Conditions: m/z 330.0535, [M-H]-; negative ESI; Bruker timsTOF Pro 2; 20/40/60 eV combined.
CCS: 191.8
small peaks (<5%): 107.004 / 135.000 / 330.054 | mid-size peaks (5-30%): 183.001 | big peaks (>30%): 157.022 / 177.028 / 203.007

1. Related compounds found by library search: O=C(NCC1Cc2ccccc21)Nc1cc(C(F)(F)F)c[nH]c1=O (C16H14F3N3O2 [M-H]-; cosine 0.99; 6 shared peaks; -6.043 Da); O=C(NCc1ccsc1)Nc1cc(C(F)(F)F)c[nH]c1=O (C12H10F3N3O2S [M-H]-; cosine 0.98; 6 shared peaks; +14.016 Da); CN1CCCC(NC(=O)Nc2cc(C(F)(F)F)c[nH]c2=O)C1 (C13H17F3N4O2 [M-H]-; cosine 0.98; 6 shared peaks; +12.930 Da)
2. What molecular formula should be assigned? C13H12F3N3O2S
3. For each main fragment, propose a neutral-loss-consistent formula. 203.007 C7H2F3N2O2-, 183.001 C7HF2N2O2-, 177.028 C6H4F3N2O-, 157.022 C6H3F2N2O-
4. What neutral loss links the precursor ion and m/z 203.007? C6H9NS
5. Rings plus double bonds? 8
6. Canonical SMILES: O=C(NCCc1ccsc1)Nc1cc(C(F)(F)F)c[nH]c1=O
